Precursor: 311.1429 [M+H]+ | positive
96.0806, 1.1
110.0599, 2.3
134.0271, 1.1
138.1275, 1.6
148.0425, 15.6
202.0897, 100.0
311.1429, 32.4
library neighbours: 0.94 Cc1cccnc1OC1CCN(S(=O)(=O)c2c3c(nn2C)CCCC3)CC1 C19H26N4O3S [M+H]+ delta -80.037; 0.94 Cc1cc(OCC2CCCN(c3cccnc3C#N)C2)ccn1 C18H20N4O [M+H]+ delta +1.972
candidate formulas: C15H19F5O (+0.1 ppm), C15H20ClFN4 (-1.4 ppm), C15H22N2O3S (+1.6 ppm), C14H24ClFO4 (+2.9 ppm), C13H27O4PS (-3.7 ppm); 20 CHNOPSFCl formulas within 5 ppm
formula: C15H22N2O3S
smiles: Cc1cccc(OCC2CCCN(S(=O)(=O)C3CC3)C2)n1
instrument: Orbitrap ID-X
collision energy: NCE 20
